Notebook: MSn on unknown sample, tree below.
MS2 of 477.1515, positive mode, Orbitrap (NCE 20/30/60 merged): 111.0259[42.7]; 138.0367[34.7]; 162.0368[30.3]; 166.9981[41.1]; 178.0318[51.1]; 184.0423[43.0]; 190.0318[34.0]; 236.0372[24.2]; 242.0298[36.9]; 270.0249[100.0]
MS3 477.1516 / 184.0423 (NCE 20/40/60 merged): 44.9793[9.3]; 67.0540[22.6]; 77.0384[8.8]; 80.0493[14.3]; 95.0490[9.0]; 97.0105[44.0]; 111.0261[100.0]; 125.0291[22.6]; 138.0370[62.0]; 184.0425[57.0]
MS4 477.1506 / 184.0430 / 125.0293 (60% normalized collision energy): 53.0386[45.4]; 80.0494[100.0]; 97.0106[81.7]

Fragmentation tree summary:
C23H29N2O5S2+, minus C15H19NO3S gives C8H10NO2S+, minus C2H3O2 gives C6H7NS+
Q: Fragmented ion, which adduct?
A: [M+H]+
Q: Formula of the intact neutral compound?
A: C23H28N2O5S2
Q: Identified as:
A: Temocapril
Q: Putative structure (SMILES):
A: CCOC(=O)C(CCc1ccccc1)NC1CSC(c2cccs2)CN(CC(=O)O)C1=O
